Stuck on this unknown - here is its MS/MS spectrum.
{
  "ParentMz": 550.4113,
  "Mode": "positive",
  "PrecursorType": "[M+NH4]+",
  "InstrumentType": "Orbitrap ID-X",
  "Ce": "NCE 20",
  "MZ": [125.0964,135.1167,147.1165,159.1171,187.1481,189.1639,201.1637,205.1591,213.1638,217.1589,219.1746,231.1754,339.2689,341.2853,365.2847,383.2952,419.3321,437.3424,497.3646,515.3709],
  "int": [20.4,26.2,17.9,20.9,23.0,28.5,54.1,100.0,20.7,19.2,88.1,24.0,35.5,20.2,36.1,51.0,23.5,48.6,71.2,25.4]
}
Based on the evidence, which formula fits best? C32H52O6
Exam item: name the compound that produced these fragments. alisol A 24-acetate
What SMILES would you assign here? CC(=O)OC(C(O)CC(C)C1=C2CC(O)C3C4(C)CCC(=O)C(C)(C)C4CCC3(C)C2(C)CC1)C(C)(C)O
Detected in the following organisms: Phellodendron amurense, Alisma plantago-aquatica
